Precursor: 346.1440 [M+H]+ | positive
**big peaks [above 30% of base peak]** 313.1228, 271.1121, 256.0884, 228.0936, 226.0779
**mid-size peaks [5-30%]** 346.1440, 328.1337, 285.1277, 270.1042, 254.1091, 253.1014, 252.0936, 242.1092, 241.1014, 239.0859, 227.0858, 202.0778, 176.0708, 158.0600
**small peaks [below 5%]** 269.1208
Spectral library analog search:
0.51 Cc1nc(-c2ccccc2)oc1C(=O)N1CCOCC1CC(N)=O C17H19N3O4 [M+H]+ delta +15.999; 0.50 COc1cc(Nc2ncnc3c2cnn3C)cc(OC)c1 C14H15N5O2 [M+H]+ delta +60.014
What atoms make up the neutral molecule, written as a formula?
C22H19NO3
PRECURSOR_FORMULA:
C22H20NO3+
Main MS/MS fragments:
313.1228 C22H17O2+; 285.1277 C21H17O+; 271.1121 C20H15O+; 270.1042 C20H14O+; 252.0936 C20H12+; 241.1014 C19H13+; 228.0936 C18H12+; 226.0779 C18H10+
Which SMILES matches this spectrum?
COc1ccc(C=CC(=O)NO)c(-c2ccc(-c3ccccc3)cc2)c1
Q: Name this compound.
HDAC8-IN-1
Which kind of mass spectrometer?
Orbitrap ID-X, MSn scans merged into one pseudo-MS2
Which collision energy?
merged NCE 20/30/40/60
